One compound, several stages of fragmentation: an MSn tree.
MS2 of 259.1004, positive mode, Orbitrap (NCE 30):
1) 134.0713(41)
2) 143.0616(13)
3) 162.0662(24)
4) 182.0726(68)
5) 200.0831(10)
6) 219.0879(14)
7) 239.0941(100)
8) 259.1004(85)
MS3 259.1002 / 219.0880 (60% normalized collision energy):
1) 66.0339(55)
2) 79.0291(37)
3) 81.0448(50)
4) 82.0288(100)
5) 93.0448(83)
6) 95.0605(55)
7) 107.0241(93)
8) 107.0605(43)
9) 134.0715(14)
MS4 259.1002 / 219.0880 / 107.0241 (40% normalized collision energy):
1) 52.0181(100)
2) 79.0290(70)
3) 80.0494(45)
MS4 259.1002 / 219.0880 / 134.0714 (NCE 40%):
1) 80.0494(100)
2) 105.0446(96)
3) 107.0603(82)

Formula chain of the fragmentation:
C10H13F2N4O2+, minus F2H2 gives C10H11N4O2+, minus C5H8N2O gives C5H3N2O+
C10H13F2N4O2+, minus F2H2 gives C10H11N4O2+, minus C3H3NO2 gives C7H8N3+
Q: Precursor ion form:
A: [M+H]+
Q: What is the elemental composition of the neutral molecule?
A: C10H12F2N4O2
Q: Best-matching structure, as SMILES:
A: Cn1c(NCC(C)(F)F)c(C#N)c(=O)n(C)c1=O
